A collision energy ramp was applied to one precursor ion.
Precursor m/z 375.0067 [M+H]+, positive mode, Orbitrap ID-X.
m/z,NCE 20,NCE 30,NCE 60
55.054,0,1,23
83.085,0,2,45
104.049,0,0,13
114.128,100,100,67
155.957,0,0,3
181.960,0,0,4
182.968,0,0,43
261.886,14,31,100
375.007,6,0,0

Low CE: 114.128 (C7H16N+) most intense. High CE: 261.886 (C7H6Br2N+) most intense.
What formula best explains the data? C14H20Br2N2. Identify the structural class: Benzene and substituted derivatives / Phenylmethylamines. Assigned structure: CN(Cc1cc(Br)cc(Br)c1N)C1CCCCC1. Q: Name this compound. bromhexine.
